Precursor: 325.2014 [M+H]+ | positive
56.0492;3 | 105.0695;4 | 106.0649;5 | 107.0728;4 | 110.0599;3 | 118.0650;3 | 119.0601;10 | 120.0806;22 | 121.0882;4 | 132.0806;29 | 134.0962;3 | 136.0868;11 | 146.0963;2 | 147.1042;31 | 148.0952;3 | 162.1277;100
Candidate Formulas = C15H29FO6 (-2.1 ppm), C19H24N4O (-2.7 ppm), C11H26ClFN8 (-3.6 ppm); 13 CHNOPSFCl formulas within 5 ppm
Formula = C19H24N4O
Fragments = 162.1277 C11H16N+, 147.1042 C10H13N+, 132.0806 C9H10N+
Groups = amide; aniline nitrogen; benzene ring; pyridine
Smiles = CCC(Nc1ccc(C)cc1C)C(=O)NN=Cc1cccc(C)n1
Name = 2-(2,4-dimethylanilino)-N'-[(6-methyl-2-pyridinyl)methylene]butanohydrazide
Instrument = Orbitrap ID-X
Collision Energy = 60% (normalized)
